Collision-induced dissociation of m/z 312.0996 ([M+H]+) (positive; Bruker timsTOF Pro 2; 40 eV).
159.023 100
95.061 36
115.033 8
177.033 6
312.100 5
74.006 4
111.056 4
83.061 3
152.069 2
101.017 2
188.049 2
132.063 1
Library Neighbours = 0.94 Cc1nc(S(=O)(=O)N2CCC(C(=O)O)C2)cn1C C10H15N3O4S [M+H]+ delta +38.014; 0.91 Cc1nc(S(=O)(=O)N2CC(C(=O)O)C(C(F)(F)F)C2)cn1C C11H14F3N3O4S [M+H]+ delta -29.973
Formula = C11H16F3N3O2S
Precursor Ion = C11H17F3N3O2S+
Smiles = Cc1nc(S(=O)(=O)N2CC(C)(CC(F)(F)F)C2)cn1C
Name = 1,2-dimethyl-4-{[3-methyl-3-(2,2,2-trifluoroethyl)azetidin-1-yl]sulfonyl}-1H-imidazole
